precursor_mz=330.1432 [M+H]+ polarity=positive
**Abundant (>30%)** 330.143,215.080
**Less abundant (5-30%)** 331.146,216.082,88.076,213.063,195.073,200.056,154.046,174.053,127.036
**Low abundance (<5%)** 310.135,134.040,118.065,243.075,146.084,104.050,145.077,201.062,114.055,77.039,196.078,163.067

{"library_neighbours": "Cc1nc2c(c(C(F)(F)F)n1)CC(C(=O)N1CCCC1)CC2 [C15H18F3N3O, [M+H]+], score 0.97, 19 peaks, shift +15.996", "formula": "C15H18F3N3O2", "neutral_losses": "FH (hydrogen fluoride) to 310.135", "smiles": "Cc1nc2c(c(C(F)(F)F)n1)CC(C(=O)N1CCOCC1)CC2", "instrument": "Bruker timsTOF Pro 2", "collision_energy": "20/40/60 eV combined", "ccs": "172.5"}
